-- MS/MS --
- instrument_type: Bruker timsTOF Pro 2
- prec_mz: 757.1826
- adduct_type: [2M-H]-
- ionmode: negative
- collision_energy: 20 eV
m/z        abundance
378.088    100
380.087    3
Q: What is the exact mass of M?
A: 379.0950
Q: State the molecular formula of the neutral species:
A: C15H17N5O5S
